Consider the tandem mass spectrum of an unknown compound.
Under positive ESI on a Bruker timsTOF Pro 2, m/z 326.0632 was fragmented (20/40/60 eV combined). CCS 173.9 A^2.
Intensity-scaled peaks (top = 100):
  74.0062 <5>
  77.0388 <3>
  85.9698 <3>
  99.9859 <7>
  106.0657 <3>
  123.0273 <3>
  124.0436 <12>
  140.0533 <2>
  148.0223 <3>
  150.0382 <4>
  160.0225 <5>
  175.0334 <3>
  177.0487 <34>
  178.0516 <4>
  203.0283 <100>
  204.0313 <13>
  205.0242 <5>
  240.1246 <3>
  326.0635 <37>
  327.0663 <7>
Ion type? [M+H]+. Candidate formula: C13H15N3O3S2. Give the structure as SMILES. CS(=O)(=O)CCNC(=O)Nc1cc(-c2ccccc2)ns1.
